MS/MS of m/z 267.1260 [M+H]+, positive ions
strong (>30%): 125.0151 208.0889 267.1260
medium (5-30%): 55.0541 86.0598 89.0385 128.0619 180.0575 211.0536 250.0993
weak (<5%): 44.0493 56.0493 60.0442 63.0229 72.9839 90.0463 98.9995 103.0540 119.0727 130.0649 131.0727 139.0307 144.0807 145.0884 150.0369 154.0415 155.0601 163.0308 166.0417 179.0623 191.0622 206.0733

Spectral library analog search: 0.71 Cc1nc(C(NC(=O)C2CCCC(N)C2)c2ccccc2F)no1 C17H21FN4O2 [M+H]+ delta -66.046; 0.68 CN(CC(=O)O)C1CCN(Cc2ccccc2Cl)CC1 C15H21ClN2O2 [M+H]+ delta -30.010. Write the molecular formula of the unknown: C14H19ClN2O. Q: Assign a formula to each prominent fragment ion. 250.0993 C14H17ClNO+; 208.0889 C12H15ClN+; 125.0151 C7H6Cl+. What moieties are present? amide, secondary amine, benzene ring, piperidine, aryl chloride. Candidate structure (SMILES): C1(NC(C)=O)CCNC(Cc2ccc(Cl)cc2)C1. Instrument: Orbitrap ID-X, MSn scans merged into one pseudo-MS2. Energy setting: NCE 20/30/40/60 merged.
